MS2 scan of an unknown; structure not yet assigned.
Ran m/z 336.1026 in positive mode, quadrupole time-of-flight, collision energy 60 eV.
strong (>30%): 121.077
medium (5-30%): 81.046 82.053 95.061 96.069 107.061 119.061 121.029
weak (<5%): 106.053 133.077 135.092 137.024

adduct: [M+H]+
formula: C15H17N3O4S
smiles: O=S(=O)(NCC1CCc2nccn2C1)c1ccc2c(c1)OCO2
name: N-({5H,6H,7H,8H-imidazo[1,2-a]pyridin-6-yl}methyl)-1,3-dioxaindane-5-sulfonamide
